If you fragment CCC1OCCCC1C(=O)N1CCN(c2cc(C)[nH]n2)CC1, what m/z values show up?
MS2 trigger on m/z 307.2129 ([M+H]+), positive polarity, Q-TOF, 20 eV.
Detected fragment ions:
(113.0966,72) "C7H13O+",
(141.0913,38) "C8H13O2+",
(165.1138,25) "C8H13N4+",
(167.1296,999) "C8H15N4+",
(193.1088,57) "C9H13N4O+",
(249.1714,37) "C13H21N4O+",
(307.2132,509) "C16H27N4O2+"
